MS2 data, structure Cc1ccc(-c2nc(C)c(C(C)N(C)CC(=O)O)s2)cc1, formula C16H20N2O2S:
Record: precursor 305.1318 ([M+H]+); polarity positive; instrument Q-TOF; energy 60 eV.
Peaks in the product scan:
Mass          Height (%)
---------------------------
70.0655       12
73.0109       22
91.0547       19
116.0713      14
118.0661      100
190.0692      62
CCS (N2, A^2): 173.9
